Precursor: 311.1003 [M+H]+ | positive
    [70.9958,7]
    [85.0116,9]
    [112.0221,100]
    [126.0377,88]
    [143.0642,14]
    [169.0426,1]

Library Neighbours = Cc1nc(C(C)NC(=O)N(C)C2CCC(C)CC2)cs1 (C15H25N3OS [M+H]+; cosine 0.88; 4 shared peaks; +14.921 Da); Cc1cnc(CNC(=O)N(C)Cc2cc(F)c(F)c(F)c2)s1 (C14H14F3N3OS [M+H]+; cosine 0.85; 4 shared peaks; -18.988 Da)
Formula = C13H18N4OS2
Precursor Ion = C13H19N4OS2+
Fragments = 143.0642 C6H11N2S+, 126.0377 C6H8NS+, 112.0221 C5H6NS+
Smiles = Cc1nc(CN(C)C(=O)NC(C)c2csc(C)n2)cs1
Instrument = Bruker timsTOF Pro 2
Collision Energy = 40 eV
Ccs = 169.1
